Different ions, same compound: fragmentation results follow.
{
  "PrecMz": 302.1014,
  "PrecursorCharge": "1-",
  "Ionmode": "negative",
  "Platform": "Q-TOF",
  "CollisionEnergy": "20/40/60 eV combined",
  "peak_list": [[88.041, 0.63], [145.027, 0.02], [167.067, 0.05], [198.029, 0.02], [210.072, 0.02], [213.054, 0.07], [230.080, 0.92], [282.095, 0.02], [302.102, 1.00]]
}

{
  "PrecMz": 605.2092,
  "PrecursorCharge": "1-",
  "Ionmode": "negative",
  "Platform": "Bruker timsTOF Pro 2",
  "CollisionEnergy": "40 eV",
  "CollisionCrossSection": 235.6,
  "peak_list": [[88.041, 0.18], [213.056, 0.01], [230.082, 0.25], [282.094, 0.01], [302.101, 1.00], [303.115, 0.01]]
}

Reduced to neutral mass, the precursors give 303.1087 from 302.1014 as [M-H]-, 303.1082 from 605.2092 as [2M-H]-.
1. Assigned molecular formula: C14H16F3NO3
2. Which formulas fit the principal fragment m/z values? from the [M-H]- precursor, 230.080 C11H11F3NO-, 213.054 C11H8F3O-, 167.067 C10H9F2-, 88.041 C3H6NO2-
3. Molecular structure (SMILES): C(=O)(O)CCNC(=O)CC(C)c1ccc(C(F)(F)F)cc1
